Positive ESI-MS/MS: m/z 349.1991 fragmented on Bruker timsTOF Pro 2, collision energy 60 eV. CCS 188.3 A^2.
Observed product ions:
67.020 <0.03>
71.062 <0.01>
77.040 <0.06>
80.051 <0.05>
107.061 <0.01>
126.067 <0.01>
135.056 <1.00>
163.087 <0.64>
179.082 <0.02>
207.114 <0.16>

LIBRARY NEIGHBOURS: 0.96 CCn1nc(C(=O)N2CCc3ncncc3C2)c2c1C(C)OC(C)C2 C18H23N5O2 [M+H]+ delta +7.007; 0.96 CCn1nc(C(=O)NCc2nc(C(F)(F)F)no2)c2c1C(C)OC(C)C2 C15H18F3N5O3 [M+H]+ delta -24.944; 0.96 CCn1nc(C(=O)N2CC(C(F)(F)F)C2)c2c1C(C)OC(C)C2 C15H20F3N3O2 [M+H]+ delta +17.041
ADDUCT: [M+H]+
NEUTRAL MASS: 348.1910
CANDIDATE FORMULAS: C24H28S (+1.9 ppm), C16H24N6O3 (+2.4 ppm), C15H29ClN4O3 (-2.9 ppm), C16H32N2O2S2 (+3.7 ppm), C21H32S2 (-7.8 ppm); 37 CHNOPSFCl formulas within 10 ppm
FORMULA: C16H24N6O3
PRECURSOR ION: C16H25N6O3+
FRAGMENTS: 207.114 C11H15N2O2+, 163.087 C9H11N2O+, 135.056 C7H7N2O+
SMILES: CCn1nc(C(=O)NCc2nc(N(C)C)no2)c2c1C(C)OC(C)C2
